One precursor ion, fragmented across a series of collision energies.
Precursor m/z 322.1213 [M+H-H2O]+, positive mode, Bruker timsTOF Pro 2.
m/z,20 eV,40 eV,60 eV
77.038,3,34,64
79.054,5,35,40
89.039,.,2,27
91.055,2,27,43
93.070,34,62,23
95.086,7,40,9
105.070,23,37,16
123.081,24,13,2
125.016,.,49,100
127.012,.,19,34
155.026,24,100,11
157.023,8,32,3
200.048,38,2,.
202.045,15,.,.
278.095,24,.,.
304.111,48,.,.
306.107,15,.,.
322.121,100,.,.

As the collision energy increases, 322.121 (C17H21ClNO3+) gives way to 125.016 (C7H6Cl+) as the dominant ion.
Note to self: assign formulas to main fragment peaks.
304.111 C17H19ClNO2+; 278.095 C15H17ClNO2+; 200.048 C9H11ClNO2+; 155.026 C8H8ClO+; 125.016 C7H6Cl+; 123.081 C8H11O+; 105.070 C8H9+; 95.086 C7H11+
What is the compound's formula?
C17H22ClNO4
What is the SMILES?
Cc1cc(Cl)ccc1OCC(=O)NCC1CC2CC1C(O)C2O
